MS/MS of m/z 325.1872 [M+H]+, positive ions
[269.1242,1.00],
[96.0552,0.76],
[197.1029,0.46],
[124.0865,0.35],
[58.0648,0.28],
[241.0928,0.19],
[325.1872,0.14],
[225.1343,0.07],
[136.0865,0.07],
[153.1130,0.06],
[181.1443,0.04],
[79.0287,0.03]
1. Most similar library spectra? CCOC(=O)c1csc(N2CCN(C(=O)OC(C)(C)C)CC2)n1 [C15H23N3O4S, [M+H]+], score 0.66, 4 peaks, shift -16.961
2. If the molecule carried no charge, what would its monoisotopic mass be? 324.1798
3. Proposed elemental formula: C15H24N4O4
4. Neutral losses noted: C4H8 (butene) to 269.1242
5. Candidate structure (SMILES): CCOC(=O)n1nc(N)c2c1C(C)(C)N(C(=O)OC(C)(C)C)C2
6. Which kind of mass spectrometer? Orbitrap ID-X
7. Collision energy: NCE 20/30/60 merged
